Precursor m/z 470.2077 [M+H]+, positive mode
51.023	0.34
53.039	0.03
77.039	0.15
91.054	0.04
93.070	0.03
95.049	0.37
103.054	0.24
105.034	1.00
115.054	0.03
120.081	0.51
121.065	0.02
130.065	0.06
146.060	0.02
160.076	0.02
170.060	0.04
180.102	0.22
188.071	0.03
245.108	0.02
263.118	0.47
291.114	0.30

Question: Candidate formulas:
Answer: C13H28F5N9O2S (-0.6 ppm), C28H27N3O4 (+0.6 ppm), C15H29ClF5N7O2 (+2.7 ppm), C26H24FN7O (-4.7 ppm), C20H32ClN7O2S (-4.8 ppm); 103 CHNOPSFCl formulas within 5 ppm
Question: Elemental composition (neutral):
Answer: C28H27N3O4
Question: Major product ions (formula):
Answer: 263.118 C17H15N2O+; 120.081 C8H10N+; 105.034 C7H5O+
Question: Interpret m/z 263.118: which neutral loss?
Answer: C11H13NO3
Question: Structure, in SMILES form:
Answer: c1cccc(C(=O)NC(Cc2c[nH]c3ccccc23)C(=O)NC(Cc2ccccc2)C(=O)OC)c1
Question: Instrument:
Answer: Orbitrap ID-X, MSn scans merged into one pseudo-MS2
Question: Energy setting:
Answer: stepped or merged NCE 15/20/40/60
